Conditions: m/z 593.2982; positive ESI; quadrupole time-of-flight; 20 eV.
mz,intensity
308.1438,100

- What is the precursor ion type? [2M+Na]+
- Which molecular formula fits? C15H21F2NO2
